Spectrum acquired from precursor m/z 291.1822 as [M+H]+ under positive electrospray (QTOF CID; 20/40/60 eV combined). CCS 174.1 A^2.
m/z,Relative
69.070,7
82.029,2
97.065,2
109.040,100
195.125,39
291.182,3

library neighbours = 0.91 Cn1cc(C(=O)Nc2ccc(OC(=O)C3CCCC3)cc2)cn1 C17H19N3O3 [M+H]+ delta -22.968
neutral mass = 290.1743
candidate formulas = C15H22N4O2 (+2.2 ppm), C14H26O6 (+6.8 ppm), C8H19FN10O (+7.5 ppm); 11 CHNOPSFCl formulas within 10 ppm
formula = C15H22N4O2
fragments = 195.125 C9H15N4O+; 109.040 C5H5N2O+; 69.070 C5H9+
smiles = Cn1cc(C(=O)N2CCN(C(=O)C3CCCC3)CC2)cn1
name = 1-cyclopentanecarbonyl-4-(1-methyl-1H-pyrazole-4-carbonyl)piperazine
